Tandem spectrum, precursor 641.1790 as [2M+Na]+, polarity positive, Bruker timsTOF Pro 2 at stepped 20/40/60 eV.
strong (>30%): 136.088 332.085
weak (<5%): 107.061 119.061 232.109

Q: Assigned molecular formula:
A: C14H16FN3O2S
Q: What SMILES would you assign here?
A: CN(C)c1ncccc1NS(=O)(=O)Cc1ccccc1F
